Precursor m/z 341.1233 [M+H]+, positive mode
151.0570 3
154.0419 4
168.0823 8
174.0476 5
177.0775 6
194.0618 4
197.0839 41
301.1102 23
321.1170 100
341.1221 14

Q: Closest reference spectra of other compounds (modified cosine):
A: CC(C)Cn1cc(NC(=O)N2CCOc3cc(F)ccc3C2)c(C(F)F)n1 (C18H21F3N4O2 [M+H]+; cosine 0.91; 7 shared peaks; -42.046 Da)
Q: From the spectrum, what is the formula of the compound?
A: C15H15F3N4O2
Q: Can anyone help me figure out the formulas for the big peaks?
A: 321.1170 C15H15F2N4O2+; 301.1102 C15H14FN4O2+; 168.0823 C9H11FNO+
Q: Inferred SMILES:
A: Cn1ncc(NC(=O)N2CCOc3cccc(F)c3C2)c1C(F)F
Q: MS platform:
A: Bruker timsTOF Pro 2
Q: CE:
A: 20 eV
